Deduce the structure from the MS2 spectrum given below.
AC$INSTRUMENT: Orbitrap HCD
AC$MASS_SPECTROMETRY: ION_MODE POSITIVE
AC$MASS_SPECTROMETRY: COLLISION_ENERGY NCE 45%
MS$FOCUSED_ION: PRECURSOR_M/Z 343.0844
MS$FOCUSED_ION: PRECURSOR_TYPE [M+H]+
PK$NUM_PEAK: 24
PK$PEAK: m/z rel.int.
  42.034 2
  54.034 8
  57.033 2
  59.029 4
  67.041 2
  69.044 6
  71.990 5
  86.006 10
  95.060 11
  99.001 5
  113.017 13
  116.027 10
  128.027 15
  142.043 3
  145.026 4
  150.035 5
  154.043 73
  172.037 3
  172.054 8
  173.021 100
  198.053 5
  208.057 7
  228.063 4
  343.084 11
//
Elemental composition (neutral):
C14H13F3N4OS
Suggested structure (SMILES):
N1(c2nnc(C)s2)CC(NC(=O)c2ccccc2C(F)(F)F)C1
